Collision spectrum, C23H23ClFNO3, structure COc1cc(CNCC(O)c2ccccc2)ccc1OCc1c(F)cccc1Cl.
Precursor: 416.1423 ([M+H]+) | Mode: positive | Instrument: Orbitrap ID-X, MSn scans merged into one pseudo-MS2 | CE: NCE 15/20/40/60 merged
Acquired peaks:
57.013;5 | 72.984;2 | 83.029;6 | 107.029;18 <C7H4F+> | 108.037;9 <C7H5F+> | 116.990;4 | 143.006;100 <C7H5ClF+> | 279.058;68 <C15H13ClFO2+>
